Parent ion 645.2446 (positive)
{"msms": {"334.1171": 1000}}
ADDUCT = [2M+Na]+
FORMULA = C17H17N3O3
FRAGMENTS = 334.1171 C17H17N3NaO3+
INSTRUMENT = Bruker timsTOF Pro 2
COLLISION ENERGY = 20 eV
CCS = 242.8
